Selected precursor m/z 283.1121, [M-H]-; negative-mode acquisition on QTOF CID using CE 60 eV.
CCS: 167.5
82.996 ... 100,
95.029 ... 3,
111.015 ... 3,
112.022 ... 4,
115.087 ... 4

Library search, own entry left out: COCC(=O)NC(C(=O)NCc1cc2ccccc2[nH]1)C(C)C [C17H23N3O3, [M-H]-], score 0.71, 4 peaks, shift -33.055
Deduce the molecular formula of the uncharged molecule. C13H20N2O3S
Structure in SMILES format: COCC(=O)NC(C(=O)NCc1ccsc1)C(C)C
Proper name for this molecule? (2S)-2-(2-methoxyacetamido)-3-methyl-N-[(thiophen-3-yl)methyl]butanamide
